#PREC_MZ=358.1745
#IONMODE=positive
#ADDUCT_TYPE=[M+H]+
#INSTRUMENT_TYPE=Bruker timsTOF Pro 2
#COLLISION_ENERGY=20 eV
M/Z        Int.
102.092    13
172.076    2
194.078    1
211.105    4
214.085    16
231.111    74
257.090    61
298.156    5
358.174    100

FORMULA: C17H22F3N3O2
RDBE: 7
SMILES: O=C(NC1CCN(c2ccccc2C(F)(F)F)C1)NC1(CO)CCC1
NAME: 3-[1-(hydroxymethyl)cyclobutyl]-1-{1-[2-(trifluoromethyl)phenyl]pyrrolidin-3-yl}urea
